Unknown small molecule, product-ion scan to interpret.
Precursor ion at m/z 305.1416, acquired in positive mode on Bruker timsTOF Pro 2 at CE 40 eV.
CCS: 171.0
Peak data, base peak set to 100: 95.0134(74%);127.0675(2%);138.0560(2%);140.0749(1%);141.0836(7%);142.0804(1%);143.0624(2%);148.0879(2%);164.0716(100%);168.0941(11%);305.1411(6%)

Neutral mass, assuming [M+H]+: 305.1416 - 1.0073 = 304.1343 Da.
Taking C15H17FN4O2 from the 33 candidates at 10 ppm (+2.5 ppm error, RDBE 9).
Product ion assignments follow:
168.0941 C8H11FN3+, loss of C7H7NO2
164.0716 C9H10NO2+, loss of C6H8FN3
95.0134 C5H3O2+, loss of C10H15FN4
Hence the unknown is Cc1nc(C)c(F)c(N2CCN(C(=O)c3ccco3)CC2)n1, corresponding to C15H17FN4O2.
